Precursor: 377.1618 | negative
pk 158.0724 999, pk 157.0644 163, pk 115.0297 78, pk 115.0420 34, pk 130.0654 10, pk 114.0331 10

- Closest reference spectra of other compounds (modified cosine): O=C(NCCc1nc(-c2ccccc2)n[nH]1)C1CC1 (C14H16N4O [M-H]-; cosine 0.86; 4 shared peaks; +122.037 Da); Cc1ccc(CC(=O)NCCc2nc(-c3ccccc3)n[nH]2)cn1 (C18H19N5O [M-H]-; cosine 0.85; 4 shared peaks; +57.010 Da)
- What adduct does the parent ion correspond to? [M-H]-
- Which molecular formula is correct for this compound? C21H22N4O3
- Elemental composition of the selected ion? C21H21N4O3-
- Which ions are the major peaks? 158.0724 C9H8N3-, 157.0644 C11H9O-
- Precursor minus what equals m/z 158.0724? C12H13NO3
- Groups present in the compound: ester; amide; benzene ring
- Structural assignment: c1cc(C(=O)OC(C)C(=O)NC(C)c2ccccc2)cc(-c2n[nH]c(C)n2)c1
- MS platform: Bruker timsTOF Pro 2
- Collision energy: 60 eV
- CCS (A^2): 193.6
